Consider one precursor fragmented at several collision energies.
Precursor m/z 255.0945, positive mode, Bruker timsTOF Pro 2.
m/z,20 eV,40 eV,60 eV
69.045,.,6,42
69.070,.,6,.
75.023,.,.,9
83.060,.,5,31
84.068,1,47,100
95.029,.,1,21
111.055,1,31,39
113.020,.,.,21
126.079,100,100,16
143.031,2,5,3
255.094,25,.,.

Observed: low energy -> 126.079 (C6H10N2O+) base peak; high energy -> 84.068 (C4H8N2+) base peak.
adduct: [M+H]+
fragments: 126.079 C6H10N2O+; 113.020 C6H3F2+; 111.055 C5H7N2O+; 95.029 C6H4F+; 84.068 C4H8N2+; 83.060 C4H7N2+; 69.045 C3H5N2+
formula: C12H12F2N2O2
smiles: CC(C)c1nnc(COc2cc(F)ccc2F)o1
